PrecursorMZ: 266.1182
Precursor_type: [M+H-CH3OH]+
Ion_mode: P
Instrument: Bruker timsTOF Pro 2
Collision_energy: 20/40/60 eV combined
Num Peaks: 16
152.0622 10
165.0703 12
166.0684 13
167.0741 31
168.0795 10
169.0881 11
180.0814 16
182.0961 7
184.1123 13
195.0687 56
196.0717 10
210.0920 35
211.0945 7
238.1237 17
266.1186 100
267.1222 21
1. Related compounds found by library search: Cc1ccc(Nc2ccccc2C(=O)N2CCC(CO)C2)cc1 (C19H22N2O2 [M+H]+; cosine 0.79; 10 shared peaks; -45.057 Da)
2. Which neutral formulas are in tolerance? C18H19NO3 (+2.2 ppm), C13H28ClNS2 (+6.6 ppm), C11H16FN7O2 (+7.4 ppm), C13H25F2NS2 (-8.4 ppm); 25 CHNOPSFCl formulas within 10 ppm
3. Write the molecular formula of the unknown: C18H19NO3
4. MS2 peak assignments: 238.1237 C16H16NO+, 210.0920 C14H12NO+, 195.0687 C13H9NO+, 180.0814 C13H10N+, 167.0741 C12H9N+
5. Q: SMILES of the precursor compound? COC(=O)CCC(=O)N(C)c1ccccc1-c1ccccc1
